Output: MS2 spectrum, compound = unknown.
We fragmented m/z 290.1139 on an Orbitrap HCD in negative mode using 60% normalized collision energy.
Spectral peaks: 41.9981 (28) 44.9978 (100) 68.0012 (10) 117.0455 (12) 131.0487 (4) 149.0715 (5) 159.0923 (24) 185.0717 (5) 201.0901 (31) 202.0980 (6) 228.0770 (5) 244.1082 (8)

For [M+HCOO]- the neutral molecule weighs 290.1139 - 44.9982 = 245.1157.
Candidate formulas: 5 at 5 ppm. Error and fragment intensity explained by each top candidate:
C8H16ClN7 +0.5 ppm, 83%
C8H15F4N3O +2.3 ppm, 74%
C13H15N3O2 -3.0 ppm, 100%
C5H17ClFN7O -4.1 ppm, 54%
Evidence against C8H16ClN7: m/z 159.0923 is matched only by C10H11N2- from C13H15N3O2.
Fragment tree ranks C13H15N3O2 first (-3.0 ppm, RDBE 8).
Fragment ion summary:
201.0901 C11H11N3O-, loss of C3H5O3
159.0923 C10H11N2-, loss of C4H5NO4
117.0455 C7H5N2-, loss of C7H11NO4
68.0012 C2N2O-, loss of C12H16NO3
41.9981 CNO-, loss of C13H16N2O3; cyanate
Chemical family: Benzene and substituted derivatives / Anilides
This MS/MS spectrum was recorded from c1cc(NC(C)=O)ccc1C1=NNC(=O)CC1C, which has the formula C13H15N3O2.
